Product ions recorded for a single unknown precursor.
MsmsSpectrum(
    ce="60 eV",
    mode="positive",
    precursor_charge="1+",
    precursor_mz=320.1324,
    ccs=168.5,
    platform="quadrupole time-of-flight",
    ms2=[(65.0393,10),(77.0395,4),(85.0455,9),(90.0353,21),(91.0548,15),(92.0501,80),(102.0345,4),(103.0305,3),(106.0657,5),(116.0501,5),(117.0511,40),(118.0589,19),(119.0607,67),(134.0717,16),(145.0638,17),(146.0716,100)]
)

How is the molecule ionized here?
[M+H]+
Give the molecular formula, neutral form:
C15H15F2N5O
What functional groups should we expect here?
pyridine; pyrazole
Structure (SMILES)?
C1CC(c2noc(Cn3ncc4cc(C)cnc43)n2)CC1(F)F
